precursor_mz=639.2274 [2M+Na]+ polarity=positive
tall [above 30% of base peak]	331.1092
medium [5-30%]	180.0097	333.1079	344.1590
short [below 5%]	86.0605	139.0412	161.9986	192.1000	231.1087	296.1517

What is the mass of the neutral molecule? 308.1195. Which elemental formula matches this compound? C15H20N2O3S. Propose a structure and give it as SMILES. O=C(O)C1CC2CCCCC2N1C(=O)CCc1cscn1. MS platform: Bruker timsTOF Pro 2. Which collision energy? stepped 20/40/60 eV. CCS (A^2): 243.1.
